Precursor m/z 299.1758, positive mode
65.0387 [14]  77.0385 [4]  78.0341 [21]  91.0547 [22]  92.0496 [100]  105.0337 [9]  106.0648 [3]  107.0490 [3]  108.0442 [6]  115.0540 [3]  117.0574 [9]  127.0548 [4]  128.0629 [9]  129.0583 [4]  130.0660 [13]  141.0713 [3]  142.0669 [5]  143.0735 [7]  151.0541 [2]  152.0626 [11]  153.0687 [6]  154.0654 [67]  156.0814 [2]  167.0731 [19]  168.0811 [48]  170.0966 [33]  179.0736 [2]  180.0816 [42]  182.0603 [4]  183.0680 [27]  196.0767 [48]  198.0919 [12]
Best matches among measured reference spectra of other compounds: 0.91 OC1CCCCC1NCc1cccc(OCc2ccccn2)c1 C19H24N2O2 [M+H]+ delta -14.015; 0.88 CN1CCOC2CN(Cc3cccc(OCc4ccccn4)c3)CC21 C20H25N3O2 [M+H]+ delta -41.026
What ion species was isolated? [M+H]+
What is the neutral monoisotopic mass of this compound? 298.1681
Anyone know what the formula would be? C18H22N2O2
Parent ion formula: C18H23N2O2+
Annotated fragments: 196.0767 C13H10NO+; 183.0680 C12H9NO+; 180.0816 C13H10N+; 170.0966 C12H12N+; 168.0811 C12H10N+; 154.0654 C11H8N+; 92.0496 C6H6N+; 91.0547 C7H7+
Substructure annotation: alcohol, tertiary amine, benzene ring, pyridine, pyrrolidine
Identify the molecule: [1-({3-[(pyridin-2-yl)methoxy]phenyl}methyl)pyrrolidin-2-yl]methanol
Resolved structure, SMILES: OCC1CCCN1Cc1cccc(OCc2ccccn2)c1
Instrument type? Bruker timsTOF Pro 2
CE: 60 eV
CCS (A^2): 164.1
